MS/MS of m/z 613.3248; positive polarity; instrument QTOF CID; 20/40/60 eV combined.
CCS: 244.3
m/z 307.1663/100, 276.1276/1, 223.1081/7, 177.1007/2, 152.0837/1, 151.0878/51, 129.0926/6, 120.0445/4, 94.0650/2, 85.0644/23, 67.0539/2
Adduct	[2M+H]+
Formula	C16H22N2O4
Smiles	CNC(=O)c1ccc(NC(=O)C(C)OCC2CCCO2)cc1
